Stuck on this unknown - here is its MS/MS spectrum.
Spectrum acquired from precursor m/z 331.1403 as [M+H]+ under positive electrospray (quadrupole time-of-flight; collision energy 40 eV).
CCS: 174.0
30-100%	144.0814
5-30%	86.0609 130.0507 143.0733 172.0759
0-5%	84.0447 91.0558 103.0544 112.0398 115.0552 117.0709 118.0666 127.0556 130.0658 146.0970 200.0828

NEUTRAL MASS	330.1328
PRECURSOR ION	C16H19N4O4+
FRAGMENTS	130.0507 C5H8NO3+, 112.0398 C5H6NO2+, 86.0609 C4H8NO+
FORMULA	C16H18N4O4
RDBE	10
GROUPS	carboxylic acid; amide; benzene ring; morpholine
SMILES	Cc1c(CC(=O)N2CCOC(C(=O)O)C2)nnn1-c1ccccc1
